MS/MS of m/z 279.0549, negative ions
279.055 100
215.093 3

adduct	[M-H]-
formula	C11H12N4O3S
rdbe	8
class	Benzenesulfonamides
smiles	c1cc(N)ccc1S(=O)(=O)Nc1cc(OC)ncn1
name	sulfamonomethoxine
instrument	Orbitrap ID-X
collision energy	NCE 20
